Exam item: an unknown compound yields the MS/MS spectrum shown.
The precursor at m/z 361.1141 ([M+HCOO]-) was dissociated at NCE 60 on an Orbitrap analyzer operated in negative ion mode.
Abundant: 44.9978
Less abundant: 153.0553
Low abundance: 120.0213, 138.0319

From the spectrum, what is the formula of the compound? C14H20O8. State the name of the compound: vanilloloside. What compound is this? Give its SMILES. COc1cc(CO)ccc1OC1OC(CO)C(O)C(O)C1O.
